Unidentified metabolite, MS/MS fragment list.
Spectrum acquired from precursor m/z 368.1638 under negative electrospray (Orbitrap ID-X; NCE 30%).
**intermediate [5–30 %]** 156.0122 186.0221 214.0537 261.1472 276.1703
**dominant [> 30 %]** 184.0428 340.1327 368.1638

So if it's [M-H]-, the molecule itself is 368.1638 + 1.0073 = 369.1711 Da.
Formula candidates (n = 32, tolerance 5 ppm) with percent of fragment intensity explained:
C12H28ClN7O2S -0.8 ppm, 100%
C10H24FN9O3S +1.1 ppm, 100%
C17H27N3O4S -3.1 ppm, 100%
Candidate C17H27N3O4S preferred (-3.1 ppm, RDBE 6); candidates such as C12H28ClN7O2S achieve the same coverage only with more heteroatom kinds.
Fragments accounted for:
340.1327 C15H22N3O4S-, loss of ethylene (C2H4)
276.1703 C15H22N3O2-, loss of C2H4O2S
214.0537 C9H12NO3S-, loss of C8H14N2O
186.0221 C7H8NO3S-, loss of C10H18N2O
184.0428 C8H10NO2S-, loss of C9H16N2O2
Fragment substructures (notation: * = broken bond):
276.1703 *c1cc(C(=O)NCC2CCCN2CC)c(OC)cc1N
214.0537 *c1cc(S(=O)(=O)CC)c(N)cc1OC
186.0221 *c1cc(S(*)(=O)=O)c(N)cc1OC
184.0428 *c1cc(N)c(S(=O)(=O)CC)cc1*
The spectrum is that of amisulpride, C17H27N3O4S, SMILES C1(CNC(=O)c2cc(S(=O)(=O)CC)c(N)cc2OC)CCCN1CC.
